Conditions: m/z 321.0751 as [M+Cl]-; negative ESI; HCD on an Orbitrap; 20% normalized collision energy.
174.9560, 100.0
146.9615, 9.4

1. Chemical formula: C13H18O7
2. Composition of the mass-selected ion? C13H18ClO7-
